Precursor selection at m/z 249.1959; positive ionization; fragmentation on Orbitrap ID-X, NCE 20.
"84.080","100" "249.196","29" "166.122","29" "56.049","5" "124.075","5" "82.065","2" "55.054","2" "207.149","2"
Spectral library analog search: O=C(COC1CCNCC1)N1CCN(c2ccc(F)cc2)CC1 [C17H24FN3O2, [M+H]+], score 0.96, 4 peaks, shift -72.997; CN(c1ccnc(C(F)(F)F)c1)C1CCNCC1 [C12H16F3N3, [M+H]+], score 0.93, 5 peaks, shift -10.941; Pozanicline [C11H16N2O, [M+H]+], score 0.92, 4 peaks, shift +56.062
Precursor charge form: [M+H]+
What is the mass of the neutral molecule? 248.1889
What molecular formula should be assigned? C15H24N2O
What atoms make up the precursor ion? C15H25N2O+
Which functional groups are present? secondary amine, aniline nitrogen, benzene ring, piperidine
Chemical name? 2-isopropoxy-5-methyl-4-(piperidin-4-yl)aniline
Putative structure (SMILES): Cc1cc(N)c(OC(C)C)cc1C1CCNCC1
